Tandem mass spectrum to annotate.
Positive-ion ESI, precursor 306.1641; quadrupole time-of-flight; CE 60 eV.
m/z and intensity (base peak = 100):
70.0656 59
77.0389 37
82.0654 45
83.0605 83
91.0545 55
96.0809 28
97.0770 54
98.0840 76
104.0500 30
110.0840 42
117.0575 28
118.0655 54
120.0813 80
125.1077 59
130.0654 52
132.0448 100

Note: [M+H]+ assumed; M = 306.1641 - 1.0073 = 305.1568 Da.
Elemental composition C16H23N3OS (+2.1 ppm, RDBE 7), picked from 23 formulas within 10 ppm.
Consistent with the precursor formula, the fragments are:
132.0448 C8H6NO+, loss of C8H18N2S
125.1077 C7H13N2+, loss of C9H11NOS
120.0813 C8H10N+, loss of C8H14N2OS
118.0655 C8H8N+, loss of C8H16N2OS
98.0840 C5H10N2+, loss of C11H14NOS
97.0770 C5H9N2+, loss of C11H15NOS
91.0545 C7H7+, loss of C9H17N3OS; benzyl/tropylium
83.0605 C4H7N2+, loss of C12H17NOS
70.0656 C4H8N+, loss of C12H16N2OS
Structural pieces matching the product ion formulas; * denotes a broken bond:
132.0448 *Cc1ccccc1NC(*)=O
125.1077 *C1CN2CCN1CC2C
98.0840 *N1CCN(*)C(C)C1
97.0770 *N1CCN(*)C(C)C1
What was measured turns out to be c1(CSC)ccccc1NC(=O)C1CN2CCN1CC2C, i.e. C16H23N3OS.
